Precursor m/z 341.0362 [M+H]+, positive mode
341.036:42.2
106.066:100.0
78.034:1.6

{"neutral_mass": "340.0285", "candidate_formulas": "C12H7ClF2N6O2 (+0.6 ppm), C14H13ClN2O4S (+1.4 ppm), C14H7F3N2O5 (-5.2 ppm), C15H14ClFN2S2 (+5.4 ppm), C18H5ClN6 (+7.4 ppm); 135 CHNOPSFCl formulas within 10 ppm", "formula": "C14H13ClN2O4S", "smiles": "CC(NS(=O)(=O)c1cc(C(=O)O)ccc1Cl)c1ccccn1", "name": "4-chloro-3-{[1-(pyridin-2-yl)ethyl]sulfamoyl}benzoic acid", "instrument": "Bruker timsTOF Pro 2", "collision_energy": "20 eV", "ccs": "173.2"}
